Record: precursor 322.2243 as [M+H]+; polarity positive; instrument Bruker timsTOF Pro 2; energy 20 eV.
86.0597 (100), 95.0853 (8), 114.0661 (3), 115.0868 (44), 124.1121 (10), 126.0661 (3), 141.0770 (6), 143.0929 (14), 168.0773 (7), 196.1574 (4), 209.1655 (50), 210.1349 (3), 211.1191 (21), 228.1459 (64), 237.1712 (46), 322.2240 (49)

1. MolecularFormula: C16H27N5O2
2. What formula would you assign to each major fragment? 237.1712 C12H21N4O+, 228.1459 C9H18N5O2+, 211.1191 C9H15N4O2+, 209.1655 C12H21N2O+, 143.0929 C5H11N4O+, 124.1121 C8H14N+, 115.0868 C5H11N2O+, 86.0597 C4H8NO+
3. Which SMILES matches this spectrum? CC(=O)N1CCN(Cc2nc(N(C)C)no2)CC12CCCCC2
